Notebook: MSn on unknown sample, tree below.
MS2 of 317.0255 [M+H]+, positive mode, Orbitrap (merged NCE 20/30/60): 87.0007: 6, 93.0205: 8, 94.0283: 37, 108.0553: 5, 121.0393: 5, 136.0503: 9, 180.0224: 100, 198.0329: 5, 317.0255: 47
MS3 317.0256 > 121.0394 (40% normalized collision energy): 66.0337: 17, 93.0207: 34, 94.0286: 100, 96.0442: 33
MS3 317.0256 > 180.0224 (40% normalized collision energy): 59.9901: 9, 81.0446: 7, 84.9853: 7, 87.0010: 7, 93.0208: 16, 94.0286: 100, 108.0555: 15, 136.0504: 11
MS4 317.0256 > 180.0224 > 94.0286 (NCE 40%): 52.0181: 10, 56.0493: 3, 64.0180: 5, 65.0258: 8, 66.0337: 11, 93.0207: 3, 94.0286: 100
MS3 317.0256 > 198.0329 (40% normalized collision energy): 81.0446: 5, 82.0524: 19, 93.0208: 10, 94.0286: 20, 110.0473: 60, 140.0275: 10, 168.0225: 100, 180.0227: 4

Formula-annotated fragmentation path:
C14H10ClN4OS+ -(C7H4ClN)-> C7H6N3OS+
Neutral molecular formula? C14H9ClN4OS
Annotation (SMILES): Clc1ccccc1C1=Nn2c(nnc2-c2ccco2)SC1
Which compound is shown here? 6-(2-chlorophenyl)-3-(furan-2-yl)-7H-[1,2,4]triazolo[3,4-b][1,3,4]thiadiazine
